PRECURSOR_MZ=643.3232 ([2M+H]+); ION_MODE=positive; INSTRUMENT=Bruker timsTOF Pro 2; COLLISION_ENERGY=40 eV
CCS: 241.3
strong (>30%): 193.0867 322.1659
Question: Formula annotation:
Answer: C17H23NO5
Question: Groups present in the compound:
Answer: carboxylic acid, amide, benzene ring, pyrrolidine
Question: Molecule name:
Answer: 1-(3,4-diethoxybenzoyl)-3-methylpyrrolidine-3-carboxylic acid
Question: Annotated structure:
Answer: CCOc1ccc(C(=O)N2CCC(C)(C(=O)O)C2)cc1OCC
